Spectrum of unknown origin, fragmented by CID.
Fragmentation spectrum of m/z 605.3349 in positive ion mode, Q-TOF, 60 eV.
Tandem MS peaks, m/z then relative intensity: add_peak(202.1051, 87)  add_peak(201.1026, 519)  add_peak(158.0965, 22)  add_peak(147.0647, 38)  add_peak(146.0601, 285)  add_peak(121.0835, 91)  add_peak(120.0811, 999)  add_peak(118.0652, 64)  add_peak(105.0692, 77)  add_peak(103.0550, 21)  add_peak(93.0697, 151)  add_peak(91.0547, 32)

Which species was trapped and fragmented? [2M+H]+. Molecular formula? C17H22N2O3. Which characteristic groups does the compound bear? urea; benzene ring; alkyne. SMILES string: C#CCNC(=O)NCc1ccc(COC2CCOCC2)cc1.
